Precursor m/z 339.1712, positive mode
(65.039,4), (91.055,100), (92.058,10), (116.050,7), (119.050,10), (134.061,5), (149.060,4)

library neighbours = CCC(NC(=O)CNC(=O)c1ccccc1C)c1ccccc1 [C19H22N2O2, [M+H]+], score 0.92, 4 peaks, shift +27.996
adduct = [M+H]+
neutral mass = 338.1630
candidate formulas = C13H28ClN4O2P (+0.2 ppm), C20H22N2O3 (+2.6 ppm), C16H28ClFO4 (-6.2 ppm), C20H25ClF2 (+7.8 ppm), C15H20F2N6O (-8.1 ppm); 45 CHNOPSFCl formulas within 10 ppm
formula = C20H22N2O3
precursor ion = C20H23N2O3+
fragments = 119.050 C8H7O+; 116.050 C8H6N+; 91.055 C7H7+
rdbe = 11
smiles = O=C1CC(NC(=O)c2ccccc2COC)CN1Cc1ccccc1
instrument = Bruker timsTOF Pro 2
collision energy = 60 eV
ccs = 178.5
